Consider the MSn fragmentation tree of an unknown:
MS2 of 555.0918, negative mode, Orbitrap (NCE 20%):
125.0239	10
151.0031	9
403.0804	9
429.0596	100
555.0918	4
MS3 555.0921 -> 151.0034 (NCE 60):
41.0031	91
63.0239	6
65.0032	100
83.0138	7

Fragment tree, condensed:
C30H19O11- -(C23H16O7)-> C7H3O4-
Q: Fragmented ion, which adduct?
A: [M-H]-
Q: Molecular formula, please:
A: C30H20O11
Q: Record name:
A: 3'-Hydroxy-Volkensiflavon
Q: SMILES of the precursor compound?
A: O=C1c2c(O)cc(O)cc2OC(c2ccc(O)c(O)c2)C1c1c(O)cc(O)c2c(=O)cc(-c3ccc(O)cc3)oc12
Q: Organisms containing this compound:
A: Garcinia nervosa
